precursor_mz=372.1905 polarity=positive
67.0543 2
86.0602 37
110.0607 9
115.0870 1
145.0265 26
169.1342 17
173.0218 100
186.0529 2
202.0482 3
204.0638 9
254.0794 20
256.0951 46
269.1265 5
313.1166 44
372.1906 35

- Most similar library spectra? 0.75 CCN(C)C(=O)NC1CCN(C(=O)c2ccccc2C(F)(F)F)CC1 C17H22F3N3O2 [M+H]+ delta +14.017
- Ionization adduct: [M+H]+
- Which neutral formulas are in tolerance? C18H24F3N3O2 (+3.1 ppm), C8H22F5N9O2 (+4.2 ppm), C15H25N5O6 (+7.4 ppm), C18H30NO5P (-7.9 ppm); 60 CHNOPSFCl formulas within 10 ppm
- Formula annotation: C18H24F3N3O2
- Fragment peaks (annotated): 313.1166 C15H16F3N2O2+, 256.0951 C13H13F3NO+, 173.0218 C8H4F3O+
- Putative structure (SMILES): CCN(C)C(=O)N1CCC(N(C)C(=O)c2ccc(C(F)(F)F)cc2)CC1
- Instrument: Bruker timsTOF Pro 2
- Which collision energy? 20/40/60 eV combined
- CCS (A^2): 187.8
